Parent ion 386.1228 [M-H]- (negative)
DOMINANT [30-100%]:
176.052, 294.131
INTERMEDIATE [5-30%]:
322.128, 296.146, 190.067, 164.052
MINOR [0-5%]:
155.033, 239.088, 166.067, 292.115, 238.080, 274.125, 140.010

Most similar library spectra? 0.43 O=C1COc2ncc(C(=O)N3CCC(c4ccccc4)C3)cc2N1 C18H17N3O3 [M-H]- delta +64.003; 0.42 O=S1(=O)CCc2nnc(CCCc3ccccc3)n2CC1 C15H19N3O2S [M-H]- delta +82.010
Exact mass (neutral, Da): 387.1304
Formulas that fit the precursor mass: C21H22FNO3S (-0.9 ppm), C17H22FNO8 (-7.4 ppm), C21H23Cl2N3 (+8.2 ppm), C15H28F2NO2PS2 (+8.7 ppm); 114 CHNOPSFCl formulas within 10 ppm
Molecular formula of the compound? C21H22FNO3S
DBE: 11
What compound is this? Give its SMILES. CSCc1cc(C(=O)N2CCC(C(=O)O)(c3ccccc3)CC2)ccc1F
Which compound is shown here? 1-{4-fluoro-3-[(methylsulfanyl)methyl]benzoyl}-4-phenylpiperidine-4-carboxylic acid
Which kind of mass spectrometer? Bruker timsTOF Pro 2
Which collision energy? 40 eV
CCS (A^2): 197.6
